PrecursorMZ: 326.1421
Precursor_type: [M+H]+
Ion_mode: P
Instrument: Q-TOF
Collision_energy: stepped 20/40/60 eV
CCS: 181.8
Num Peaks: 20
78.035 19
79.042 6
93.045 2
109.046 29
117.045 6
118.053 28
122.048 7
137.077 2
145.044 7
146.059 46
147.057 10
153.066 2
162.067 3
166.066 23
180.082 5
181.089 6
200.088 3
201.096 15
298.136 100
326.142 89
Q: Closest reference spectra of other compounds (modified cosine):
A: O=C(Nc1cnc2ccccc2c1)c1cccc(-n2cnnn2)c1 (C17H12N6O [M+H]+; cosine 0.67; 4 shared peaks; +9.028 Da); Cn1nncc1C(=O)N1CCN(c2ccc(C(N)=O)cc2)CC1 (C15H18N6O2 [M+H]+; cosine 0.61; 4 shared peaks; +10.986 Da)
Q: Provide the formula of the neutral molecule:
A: C17H16FN5O
Q: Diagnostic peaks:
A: 109.046 = fluorobenzyl
Q: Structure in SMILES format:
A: Fc1ccc(C(C)CNC(=O)c2cncc(-n3ccnn3)c2)cc1
Q: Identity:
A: N-[2-(4-fluorophenyl)propyl]-5-(1H-1,2,3-triazol-1-yl)pyridine-3-carboxamide
